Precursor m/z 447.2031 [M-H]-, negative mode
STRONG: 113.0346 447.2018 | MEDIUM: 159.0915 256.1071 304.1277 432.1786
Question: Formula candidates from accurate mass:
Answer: C23H36ClF2O2P (-1.3 ppm), C25H28N4O4 (-1.5 ppm), C22H34F2O5S (+2.0 ppm), C25H31ClF2N2O (+2.4 ppm), C25H34ClFN2S (-2.6 ppm); 83 CHNOPSFCl formulas within 5 ppm
Question: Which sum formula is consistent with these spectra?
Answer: C25H28N4O4
Question: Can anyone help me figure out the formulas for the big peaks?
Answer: 432.1786 C24H24N4O4-; 304.1277 C15H18N3O4-; 256.1071 C14H14N3O2-; 159.0915 C10H11N2-; 113.0346 C4H5N2O2-
Question: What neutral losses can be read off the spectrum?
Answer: CH3 (a methyl radical) to 432.1786
Question: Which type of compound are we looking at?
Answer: Organic acids and derivatives > Carboxylic acids and derivatives
Question: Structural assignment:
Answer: COc1ccc(OC)c2c1cc(C(=O)NC(C)C(=O)NCCc1c[nH]c3ccccc13)n2C
Question: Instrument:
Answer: Orbitrap ID-X
Question: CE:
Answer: 20% (normalized)
